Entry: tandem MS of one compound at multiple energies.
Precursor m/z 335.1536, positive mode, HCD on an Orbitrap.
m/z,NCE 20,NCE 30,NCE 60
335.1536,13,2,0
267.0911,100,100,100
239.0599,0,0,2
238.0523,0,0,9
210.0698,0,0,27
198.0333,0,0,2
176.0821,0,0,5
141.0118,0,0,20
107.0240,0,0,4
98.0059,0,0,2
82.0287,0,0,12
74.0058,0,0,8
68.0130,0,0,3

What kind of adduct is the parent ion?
[M+H]+
Empirical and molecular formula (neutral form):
C16H22N4O2S
Any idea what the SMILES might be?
CCCc1nc(SC2CCCC2)c2c(=O)n(C)c(=O)n(C)c2n1
